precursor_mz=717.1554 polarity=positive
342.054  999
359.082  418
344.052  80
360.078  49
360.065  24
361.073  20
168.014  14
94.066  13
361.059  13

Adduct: [2M+H]+
Formula: C16H14N4O4S
Smiles: N1=CN(CC(=O)Nc2ccc(C(N)=O)cc2)S(=O)(=O)c2ccccc21
Instrument: Bruker timsTOF Pro 2
Collision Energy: 20/40/60 eV combined
Ccs: 239.5
